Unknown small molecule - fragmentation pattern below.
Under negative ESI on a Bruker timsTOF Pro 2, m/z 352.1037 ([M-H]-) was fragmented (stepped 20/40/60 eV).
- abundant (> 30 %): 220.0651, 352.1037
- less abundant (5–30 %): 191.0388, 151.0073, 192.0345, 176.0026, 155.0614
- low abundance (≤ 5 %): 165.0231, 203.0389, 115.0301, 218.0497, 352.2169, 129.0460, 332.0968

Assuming [M-H]-, subtracting the adduct gives 352.1037 + 1.0073 = 353.1110 Da for the neutral.
Formula: C17H18ClF2N3O, +0.9 ppm, RDBE 9 (one of 85 candidates at 10 ppm).
Subformula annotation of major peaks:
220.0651 C11H11ClN3-, loss of C6H6F2O
176.0026 C8H3ClN3-, loss of C9H14F2O
155.0614 C10H7N2-, loss of C7H10ClF2NO
151.0073 C7H4ClN2-, loss of C10H13F2NO
Parts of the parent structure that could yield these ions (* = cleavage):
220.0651 *N1CCCC1c1nc2cc(Cl)ccc2[nH]1
151.0073 *c1nc2cc(Cl)ccc2[nH]1
Structure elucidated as O=C(C1CCC(F)(F)C1)N1CCCC1c1nc2cc(Cl)ccc2[nH]1; its formula is C17H18ClF2N3O.
